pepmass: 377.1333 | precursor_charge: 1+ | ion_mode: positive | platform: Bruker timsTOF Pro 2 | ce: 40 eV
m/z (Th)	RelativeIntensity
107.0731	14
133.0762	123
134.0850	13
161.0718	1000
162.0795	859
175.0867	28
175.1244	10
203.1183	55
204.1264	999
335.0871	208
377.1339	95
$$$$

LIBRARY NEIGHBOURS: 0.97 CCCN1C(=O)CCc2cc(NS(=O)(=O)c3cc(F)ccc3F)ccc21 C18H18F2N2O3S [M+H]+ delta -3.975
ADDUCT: [M+H]+
CANDIDATE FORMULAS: C19H21FN2O3S (+0.9 ppm), C12H18F2N8O2S (+5.0 ppm), C19H24ClF3S (+5.6 ppm), C14H19ClF2N6O2 (+9.1 ppm); 130 CHNOPSFCl formulas within 10 ppm
FORMULA: C19H21FN2O3S
FRAGMENTS: 335.0871 C16H16FN2O3S+, 203.1183 C12H15N2O+, 133.0762 C8H9N2+
SMILES: CCCN1C(=O)CCc2cc(NS(=O)(=O)c3c(C)cccc3F)ccc21
